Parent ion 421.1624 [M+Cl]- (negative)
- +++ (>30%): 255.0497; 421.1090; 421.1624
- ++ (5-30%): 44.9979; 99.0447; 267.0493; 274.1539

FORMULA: C19H30O8
CLASS: Fatty Acyls / Fatty acyl glycosides
NP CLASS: Terpenoids > Apocarotenoids > Megastigmanes
SMILES: CC1=CC(=O)CC(C)(C)C1C=CC(CO)OC1OC(CO)C(O)C(O)C1O
REPORTED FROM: Opuntia ficus-indica
INSTRUMENT: Orbitrap ID-X
COLLISION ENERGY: 20% (normalized)
